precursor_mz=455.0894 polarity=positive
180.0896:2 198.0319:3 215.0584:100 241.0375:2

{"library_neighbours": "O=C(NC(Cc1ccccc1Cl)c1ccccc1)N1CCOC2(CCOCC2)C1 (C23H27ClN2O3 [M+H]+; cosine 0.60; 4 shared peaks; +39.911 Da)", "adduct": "[M+H]+", "candidate_formulas": "C13H21ClF6O8 (-1.7 ppm), C19H20Cl2N4O5 (+2.3 ppm), C18H21Cl2N6O2P (-4.3 ppm); 197 CHNOPSFCl formulas within 5 ppm", "formula": "C19H20Cl2N4O5", "fragments": "215.0584 C9H12ClN2O2+", "groups": "methoxy; urea; benzene ring; aryl chloride", "smiles": "COc1cc(C=NNC(=O)NN=Cc2cc(Cl)c(OC)c(OC)c2)cc(Cl)c1OC", "instrument": "Orbitrap ID-X", "collision_energy": "NCE 30%"}
